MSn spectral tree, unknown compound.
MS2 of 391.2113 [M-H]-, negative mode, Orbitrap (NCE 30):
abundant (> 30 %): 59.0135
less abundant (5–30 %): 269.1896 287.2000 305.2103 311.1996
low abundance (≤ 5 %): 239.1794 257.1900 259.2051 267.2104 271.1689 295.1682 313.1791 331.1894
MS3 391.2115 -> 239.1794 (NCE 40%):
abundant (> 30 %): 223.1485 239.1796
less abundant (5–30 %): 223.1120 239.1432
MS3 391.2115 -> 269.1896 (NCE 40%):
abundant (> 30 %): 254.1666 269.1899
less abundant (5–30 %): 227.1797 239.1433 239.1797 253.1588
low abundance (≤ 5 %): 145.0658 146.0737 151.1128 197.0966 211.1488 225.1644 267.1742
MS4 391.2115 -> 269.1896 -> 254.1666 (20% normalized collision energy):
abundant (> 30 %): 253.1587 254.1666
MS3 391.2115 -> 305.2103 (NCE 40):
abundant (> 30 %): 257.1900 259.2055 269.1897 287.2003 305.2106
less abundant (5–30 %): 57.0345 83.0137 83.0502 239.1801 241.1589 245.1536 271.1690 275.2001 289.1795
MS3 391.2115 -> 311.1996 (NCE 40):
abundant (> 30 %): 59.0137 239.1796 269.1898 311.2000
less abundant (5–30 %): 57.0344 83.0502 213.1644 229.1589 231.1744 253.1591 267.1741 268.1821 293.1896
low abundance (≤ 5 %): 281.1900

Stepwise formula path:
C22H31O6- -(C4H8O6)-> C18H23-
C22H31O6- -(C3H6O5)-> C19H25O- -(CH3)-> C18H22O-
C22H31O6- -(C3H2O3)-> C19H29O3-
C22H31O6- -(CH4O4)-> C21H27O2-
Formula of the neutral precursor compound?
C22H32O6
Biosynthetic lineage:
Terpenoids / Diterpenoids
Structure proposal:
CC(=O)OCC(=CC(=O)O)CCC1C(C=O)=CC(O)C2C(C)(C)CCCC12C
